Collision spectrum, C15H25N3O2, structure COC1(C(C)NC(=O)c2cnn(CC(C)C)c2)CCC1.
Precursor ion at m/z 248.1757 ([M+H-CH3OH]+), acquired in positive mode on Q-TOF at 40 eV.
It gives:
tall (>30%): [95.025 [C4H3N2O+]]
medium (5-30%): [133.065	151.088 [C8H11N2O+]]
short (<5%): [79.056 [C6H7+]]
CCS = 161.8
